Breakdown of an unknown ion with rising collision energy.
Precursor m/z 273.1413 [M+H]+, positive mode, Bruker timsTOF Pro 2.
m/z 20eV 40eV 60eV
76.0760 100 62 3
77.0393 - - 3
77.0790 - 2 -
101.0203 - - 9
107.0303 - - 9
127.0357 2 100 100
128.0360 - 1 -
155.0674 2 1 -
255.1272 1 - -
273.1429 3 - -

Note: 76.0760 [C3H10NO+] is the top peak at low CE, replaced by 127.0357 [C7H5F2+] once the energy is high.
{"fragments": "127.0357 C7H5F2+; 76.0760 C3H10NO+", "formula": "C13H18F2N2O2", "smiles": "CC(CO)NC(=O)NCC(C)c1ccc(F)c(F)c1", "name": "1-[2-(3,4-difluorophenyl)propyl]-3-(1-hydroxypropan-2-yl)urea"}
